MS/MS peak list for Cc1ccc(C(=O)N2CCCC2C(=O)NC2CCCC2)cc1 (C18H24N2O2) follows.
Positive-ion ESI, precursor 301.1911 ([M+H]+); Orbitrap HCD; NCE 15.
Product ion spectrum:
119.0489[17] = C8H7O+ / 188.1067[76] = C12H14NO+ / 216.1018[100] = C13H14NO2+ / 301.1919[3] = C18H25N2O2+
